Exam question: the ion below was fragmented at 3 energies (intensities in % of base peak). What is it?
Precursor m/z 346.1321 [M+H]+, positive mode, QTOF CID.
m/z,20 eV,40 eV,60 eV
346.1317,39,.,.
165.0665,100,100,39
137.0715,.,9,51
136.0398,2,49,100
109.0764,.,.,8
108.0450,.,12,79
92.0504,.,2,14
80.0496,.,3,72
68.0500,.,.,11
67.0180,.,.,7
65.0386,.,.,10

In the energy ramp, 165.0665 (C8H9N2O2+) starts as the base peak and 136.0398 (C7H6NO2+) ends as it.
fragments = 165.0665 C8H9N2O2+; 137.0715 C7H9N2O+; 136.0398 C7H6NO2+; 108.0450 C6H6NO+; 80.0496 C5H6N+; 68.0500 C4H6N+
formula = C18H20ClN3O2
smiles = Cc1nn(C)c(=O)c(C(=O)N2CC(C)(C)c3c(Cl)cccc32)c1C
